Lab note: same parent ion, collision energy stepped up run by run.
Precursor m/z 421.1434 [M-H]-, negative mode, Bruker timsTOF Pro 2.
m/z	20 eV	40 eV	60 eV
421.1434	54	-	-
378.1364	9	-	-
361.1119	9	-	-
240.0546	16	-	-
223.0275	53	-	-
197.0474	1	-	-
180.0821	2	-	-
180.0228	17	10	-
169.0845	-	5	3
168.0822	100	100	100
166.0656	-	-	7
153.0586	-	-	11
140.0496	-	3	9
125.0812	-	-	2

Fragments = 240.0546 C10H11ClN3O2-; 223.0275 C10H8ClN2O2-; 180.0228 C9H7ClNO-; 168.0822 C12H10N-; 153.0586 C11H7N-
Formula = C23H23ClN4O2
Smiles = NC(=O)NC(CC(=O)N1CC=C(c2c[nH]c3ccccc23)CC1)c1ccccc1Cl
